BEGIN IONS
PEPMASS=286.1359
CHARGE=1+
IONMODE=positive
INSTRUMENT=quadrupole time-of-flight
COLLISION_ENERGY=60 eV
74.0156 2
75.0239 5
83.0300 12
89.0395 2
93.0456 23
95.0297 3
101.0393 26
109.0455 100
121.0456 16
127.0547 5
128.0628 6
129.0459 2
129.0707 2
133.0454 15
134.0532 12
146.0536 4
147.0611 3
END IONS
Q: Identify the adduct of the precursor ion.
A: [M+H]+
Q: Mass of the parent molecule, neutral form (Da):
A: 285.1277
Q: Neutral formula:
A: C16H16FN3O
Q: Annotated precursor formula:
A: C16H17FN3O+
Q: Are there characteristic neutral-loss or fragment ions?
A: 109.0455 = fluorobenzyl
Q: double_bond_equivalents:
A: 10
Q: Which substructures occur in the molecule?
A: amide; benzene ring; aryl fluoride
Q: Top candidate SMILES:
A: Cc1cnc(C(=O)NCC2(c3ccc(F)cc3)CC2)cn1
